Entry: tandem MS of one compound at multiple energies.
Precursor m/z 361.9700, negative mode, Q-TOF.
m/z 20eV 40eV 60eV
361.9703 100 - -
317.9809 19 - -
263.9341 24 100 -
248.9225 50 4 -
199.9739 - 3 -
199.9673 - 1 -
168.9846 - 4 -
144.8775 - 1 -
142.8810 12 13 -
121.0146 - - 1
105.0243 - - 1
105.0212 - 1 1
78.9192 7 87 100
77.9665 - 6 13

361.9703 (C12H13BrNO5S-) dominates at low energy and 78.9192 (Br-) at high energy.
Adduct	[M-H]-
Fragments	317.9809 C11H13BrNO3S-, 263.9341 C7H7BrNO3S-, 248.9225 C7H6BrO3S-, 78.9192 Br-, 77.9665 NO2S-
Formula	C12H14BrNO5S
Smiles	COc1ccc(Br)c(S(=O)(=O)NC2CC(C(=O)O)C2)c1
Name	3-(2-bromo-5-methoxybenzenesulfonamido)cyclobutane-1-carboxylic acid
